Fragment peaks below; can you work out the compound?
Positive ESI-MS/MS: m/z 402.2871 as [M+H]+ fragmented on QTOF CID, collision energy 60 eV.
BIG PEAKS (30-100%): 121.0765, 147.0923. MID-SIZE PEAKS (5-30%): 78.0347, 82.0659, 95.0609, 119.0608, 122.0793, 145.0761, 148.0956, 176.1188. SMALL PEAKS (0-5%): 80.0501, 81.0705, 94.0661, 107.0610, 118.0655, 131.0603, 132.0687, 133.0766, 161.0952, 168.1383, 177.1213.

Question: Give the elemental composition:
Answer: C22H35N5O2
Question: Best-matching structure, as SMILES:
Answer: CC1(C)C(NC(=O)CCN2CCN(c3ccccn3)CC2)CC1N1CCOCC1
